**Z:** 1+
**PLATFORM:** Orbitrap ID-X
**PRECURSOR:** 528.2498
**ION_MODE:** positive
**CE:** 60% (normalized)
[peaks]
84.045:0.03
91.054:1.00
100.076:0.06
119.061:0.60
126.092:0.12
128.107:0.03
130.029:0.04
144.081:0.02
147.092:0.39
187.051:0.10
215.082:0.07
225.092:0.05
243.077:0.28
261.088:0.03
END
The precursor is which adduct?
[M+H]+
Monoisotopic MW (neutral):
527.2420
Formula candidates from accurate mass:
C16H34F5N9O3S (0.0 ppm), C31H33N3O5 (+1.0 ppm), C23H34F5N3O5 (+1.3 ppm), C18H35F2N9O5S (-4.7 ppm); 138 CHNOPSFCl formulas within 5 ppm
Based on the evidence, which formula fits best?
C31H33N3O5
Elemental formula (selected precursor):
C31H34N3O5+
Annotate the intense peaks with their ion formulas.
147.092 C9H11N2+, 119.061 C7H7N2+, 91.054 C7H7+
Substructure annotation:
lactam, ketone, tertiary amine, benzene ring, pyridine, morpholine
Please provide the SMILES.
Cc1cc(C(O)=C2C(=O)C(=O)N(CCCN3CCOCC3)C2c2ccncc2)ccc1OCc1ccccc1
